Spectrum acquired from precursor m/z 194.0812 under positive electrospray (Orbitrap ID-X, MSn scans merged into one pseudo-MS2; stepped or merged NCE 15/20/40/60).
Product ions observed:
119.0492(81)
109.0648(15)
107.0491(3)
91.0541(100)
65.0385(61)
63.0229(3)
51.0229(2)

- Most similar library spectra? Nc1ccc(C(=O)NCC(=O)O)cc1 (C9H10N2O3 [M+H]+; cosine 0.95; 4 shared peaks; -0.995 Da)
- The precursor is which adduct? [M+H]+
- So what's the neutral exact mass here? 193.0739
- Give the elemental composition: C10H11NO3
- Write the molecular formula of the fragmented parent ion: C10H12NO3+
- Neutral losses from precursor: C2H5NO2 (glycine) to 119.0492
- Structure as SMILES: Cc1ccccc1C(=O)NCC(=O)O
- Name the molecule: 2-Methylhippuric acid
